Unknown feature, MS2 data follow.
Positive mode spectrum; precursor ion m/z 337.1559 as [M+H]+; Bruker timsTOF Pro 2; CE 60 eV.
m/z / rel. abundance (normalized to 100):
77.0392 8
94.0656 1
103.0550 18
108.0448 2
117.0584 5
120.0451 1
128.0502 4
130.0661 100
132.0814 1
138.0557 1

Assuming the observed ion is [M+H]+, M is 337.1559 - 1.0073 = 336.1486 Da.
Accurate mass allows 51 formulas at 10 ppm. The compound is C20H20N2O3 (+3.7 ppm, 12 rings plus double bonds).
Fragment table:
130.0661 C9H8N+, loss of C11H13NO3; indolylmethyl (quinolinium)
128.0502 C9H6N+, loss of C11H15NO3
117.0584 C8H7N+, loss of C12H14NO3
103.0550 C8H7+, loss of C12H14N2O3
77.0392 C6H5+, loss of C14H16N2O3; phenyl
The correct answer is propyl 4-[2-(1H-indol-3-yl)acetamido]benzoate, C20H20N2O3, SMILES CCCOC(=O)c1ccc(NC(=O)Cc2c[nH]c3ccccc23)cc1.
